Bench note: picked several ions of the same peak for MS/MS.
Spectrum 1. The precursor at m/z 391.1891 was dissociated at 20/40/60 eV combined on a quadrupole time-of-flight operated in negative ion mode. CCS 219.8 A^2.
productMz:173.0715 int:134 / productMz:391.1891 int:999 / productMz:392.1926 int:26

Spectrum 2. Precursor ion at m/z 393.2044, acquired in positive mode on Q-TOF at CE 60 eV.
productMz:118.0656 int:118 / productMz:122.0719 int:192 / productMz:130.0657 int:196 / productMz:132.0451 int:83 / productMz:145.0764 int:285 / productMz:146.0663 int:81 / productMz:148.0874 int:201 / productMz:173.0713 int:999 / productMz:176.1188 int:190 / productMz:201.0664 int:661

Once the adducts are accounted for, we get 392.1964 from 391.1891 as [M-H]-, 392.1971 from 393.2044 as [M+H]+.
Q: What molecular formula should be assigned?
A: C21H24N6O2
Q: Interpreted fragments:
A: from the [M+H]+ precursor, 201.0664 C11H9N2O2+, 173.0713 C10H9N2O+, 148.0874 C8H10N3+, 145.0764 C9H9N2+, 130.0657 C9H8N+
Q: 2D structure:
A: Cc1ccc(N2CCCC(NC(=O)c3ccc(-n4c(C)c[nH]c4=O)cc3)C2)nn1
